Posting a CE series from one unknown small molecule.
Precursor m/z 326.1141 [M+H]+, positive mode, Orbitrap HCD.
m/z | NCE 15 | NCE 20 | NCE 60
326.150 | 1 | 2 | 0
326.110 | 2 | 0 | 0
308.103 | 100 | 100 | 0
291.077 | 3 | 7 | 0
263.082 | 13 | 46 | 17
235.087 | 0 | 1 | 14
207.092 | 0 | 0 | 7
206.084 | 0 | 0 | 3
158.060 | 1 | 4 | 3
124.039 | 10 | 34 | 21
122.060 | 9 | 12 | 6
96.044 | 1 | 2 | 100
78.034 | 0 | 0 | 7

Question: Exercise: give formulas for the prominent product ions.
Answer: 308.103 C17H14N3O3+; 263.082 C16H11N2O2+; 235.087 C15H11N2O+; 122.060 C7H8NO+
Question: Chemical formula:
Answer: C17H15N3O4
Question: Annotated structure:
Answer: NC(=O)CN1C(=O)C(O)(CC(=O)c2ccccn2)c2ccccc21
